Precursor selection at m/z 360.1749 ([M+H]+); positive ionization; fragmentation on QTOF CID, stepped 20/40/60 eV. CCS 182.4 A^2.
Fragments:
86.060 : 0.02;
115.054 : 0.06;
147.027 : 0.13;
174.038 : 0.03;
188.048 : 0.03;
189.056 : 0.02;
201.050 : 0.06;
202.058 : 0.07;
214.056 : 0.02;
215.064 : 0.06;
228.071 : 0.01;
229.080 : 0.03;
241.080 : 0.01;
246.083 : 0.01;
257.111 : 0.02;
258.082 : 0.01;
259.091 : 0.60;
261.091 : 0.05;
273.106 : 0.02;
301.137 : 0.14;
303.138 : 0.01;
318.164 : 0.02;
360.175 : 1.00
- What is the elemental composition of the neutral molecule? C19H25N3O2S
- Known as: N-(4-{4-[2-(morpholin-4-yl)-1,3-thiazol-4-yl]phenyl}butan-2-yl)acetamide
- Tentative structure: CC(=O)NC(C)CCc1ccc(-c2csc(N3CCOCC3)n2)cc1
